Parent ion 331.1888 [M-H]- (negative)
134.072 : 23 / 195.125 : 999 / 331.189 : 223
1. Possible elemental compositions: C16H24N6O2 (0.0 ppm), C11H24F4N6O (+3.9 ppm), C21H29FS (-4.0 ppm), C14H29N4O3P (-5.0 ppm), C16H29FN2O2S (+8.1 ppm); 24 CHNOPSFCl formulas within 10 ppm
2. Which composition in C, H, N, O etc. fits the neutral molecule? C16H24N6O2
3. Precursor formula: C16H23N6O2-
4. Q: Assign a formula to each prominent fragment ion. 195.125 C9H15N4O-
5. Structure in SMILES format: Cc1n[nH]c(C2CCOC2CN(C)C(=O)Cc2cn(C)nc2C)n1
6. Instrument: Bruker timsTOF Pro 2
7. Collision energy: 20 eV
8. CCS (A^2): 187.6
